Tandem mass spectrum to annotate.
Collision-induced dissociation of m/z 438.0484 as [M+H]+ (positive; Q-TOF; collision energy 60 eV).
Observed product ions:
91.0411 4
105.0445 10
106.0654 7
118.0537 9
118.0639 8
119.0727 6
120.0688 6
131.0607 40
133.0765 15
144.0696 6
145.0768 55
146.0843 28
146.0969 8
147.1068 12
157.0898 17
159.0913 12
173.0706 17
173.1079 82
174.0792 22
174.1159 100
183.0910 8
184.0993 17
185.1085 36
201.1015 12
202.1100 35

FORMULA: C18H20BrN3O3S
SMILES: NC(=O)c1cc(N2CCCCC2)ccc1NS(=O)(=O)c1cccc(Br)c1
NAME: 2-(3-bromobenzenesulfonamido)-5-(piperidin-1-yl)benzamide
